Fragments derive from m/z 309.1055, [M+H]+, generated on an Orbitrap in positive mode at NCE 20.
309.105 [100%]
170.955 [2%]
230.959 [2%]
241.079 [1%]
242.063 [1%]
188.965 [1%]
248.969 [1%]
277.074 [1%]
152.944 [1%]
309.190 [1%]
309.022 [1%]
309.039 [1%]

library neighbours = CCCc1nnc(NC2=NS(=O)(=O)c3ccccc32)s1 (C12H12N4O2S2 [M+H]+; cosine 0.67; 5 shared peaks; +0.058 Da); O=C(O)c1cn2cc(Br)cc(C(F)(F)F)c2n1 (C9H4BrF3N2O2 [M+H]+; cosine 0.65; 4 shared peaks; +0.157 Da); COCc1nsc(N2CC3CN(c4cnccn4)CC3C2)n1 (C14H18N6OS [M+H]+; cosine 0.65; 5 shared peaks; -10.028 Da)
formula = C18H16N2OS
smiles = Cc1ccc2sc(-c3ccc(NC(=O)C4CC4)cc3)nc2c1
